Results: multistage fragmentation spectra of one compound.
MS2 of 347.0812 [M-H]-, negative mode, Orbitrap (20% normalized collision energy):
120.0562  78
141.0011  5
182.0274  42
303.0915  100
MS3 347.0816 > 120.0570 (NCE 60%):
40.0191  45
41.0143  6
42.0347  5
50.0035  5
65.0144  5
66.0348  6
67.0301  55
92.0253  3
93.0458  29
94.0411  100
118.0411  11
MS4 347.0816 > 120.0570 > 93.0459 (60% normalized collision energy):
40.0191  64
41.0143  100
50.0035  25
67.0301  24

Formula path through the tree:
C15H15N4O4S- -(C9H9NO4S)-> C6H6N3- -(CHN)-> C5H5N2-
- Formula: C15H16N4O4S
- Any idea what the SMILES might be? O=C(O)c1ccccc1S(=O)(=O)N1CCN(c2cnccn2)CC1
